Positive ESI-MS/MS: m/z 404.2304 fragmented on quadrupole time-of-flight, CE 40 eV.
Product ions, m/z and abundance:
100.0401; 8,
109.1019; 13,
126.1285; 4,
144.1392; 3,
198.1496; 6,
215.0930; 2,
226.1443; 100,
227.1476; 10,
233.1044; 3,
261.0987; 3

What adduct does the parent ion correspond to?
[M+H]+
Uncharged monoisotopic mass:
403.2220
Composition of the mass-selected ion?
C20H30N5O4+
Annotate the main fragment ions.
226.1443 C12H20NO3+; 109.1019 C8H13+; 100.0401 C4H6NO2+
m/z 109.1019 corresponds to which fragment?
C8H13+
Loss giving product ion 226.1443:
C8H10N4O
Elemental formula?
C20H29N5O4
Equivalents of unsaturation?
9
Please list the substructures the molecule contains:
amide, alcohol, pyridine, pyrrolidine, imidazole
Proposed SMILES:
C(CC)C1(CO)CCN(C(=O)CCC(=O)Nc2ccc3c(n2)n(C)c(=O)n3C)C1
